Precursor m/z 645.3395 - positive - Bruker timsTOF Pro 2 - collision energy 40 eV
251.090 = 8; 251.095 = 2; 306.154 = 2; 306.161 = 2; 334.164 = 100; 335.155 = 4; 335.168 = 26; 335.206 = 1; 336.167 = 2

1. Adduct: [2M+Na]+
2. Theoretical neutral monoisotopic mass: 311.1746
3. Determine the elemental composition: C17H21N5O
4. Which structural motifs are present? amide; secondary amine; benzene ring; pyrrolidine
5. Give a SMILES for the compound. C1(C)Cc2ccccc2N1C(=O)c1cn(CC2CCCN2)nn1
